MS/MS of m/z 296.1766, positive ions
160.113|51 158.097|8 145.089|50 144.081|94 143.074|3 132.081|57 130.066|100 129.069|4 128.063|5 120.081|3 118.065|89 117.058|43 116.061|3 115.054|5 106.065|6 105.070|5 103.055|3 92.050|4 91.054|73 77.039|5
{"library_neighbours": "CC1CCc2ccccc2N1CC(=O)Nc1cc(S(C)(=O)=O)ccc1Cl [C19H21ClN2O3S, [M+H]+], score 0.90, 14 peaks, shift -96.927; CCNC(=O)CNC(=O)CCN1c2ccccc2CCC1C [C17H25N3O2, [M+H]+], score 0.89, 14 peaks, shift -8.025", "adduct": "[M+H]+", "formula": "C18H21N3O", "rdbe": "10", "smiles": "O=C(CN1CCCCc2ccccc21)NCc1ccccn1", "name": "N-[(pyridin-2-yl)methyl]-2-(2,3,4,5-tetrahydro-1H-1-benzazepin-1-yl)acetamide", "instrument": "Bruker timsTOF Pro 2", "collision_energy": "60 eV", "ccs": "171.4"}
